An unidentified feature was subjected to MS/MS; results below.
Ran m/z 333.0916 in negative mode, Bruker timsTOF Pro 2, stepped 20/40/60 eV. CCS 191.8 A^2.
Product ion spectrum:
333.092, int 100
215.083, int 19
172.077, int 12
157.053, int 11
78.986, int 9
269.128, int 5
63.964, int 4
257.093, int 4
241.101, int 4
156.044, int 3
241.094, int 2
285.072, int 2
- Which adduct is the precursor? [M-H]-
- Neutral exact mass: 334.0987
- Precursor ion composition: C16H17N2O4S-
- Major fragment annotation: 269.128 C16H17N2O2-; 215.083 C12H11N2O2-; 172.077 C11H10NO-; 78.986 CH3O2S-; 63.964 O2S-
- Annotate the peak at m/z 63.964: O2S-
- List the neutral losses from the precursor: O2S (sulfur dioxide) to 269.128
- What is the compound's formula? C16H18N2O4S
- How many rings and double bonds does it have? 9
- Which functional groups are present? amide; methoxy; benzene ring; pyridine
- What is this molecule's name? N-(1,1-dioxo-1lambda6-thiolan-3-yl)-7-methoxy-2-methylquinoline-3-carboxamide
- Translate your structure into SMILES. COc1ccc2cc(C(=O)NC3CCS(=O)(=O)C3)c(C)nc2c1
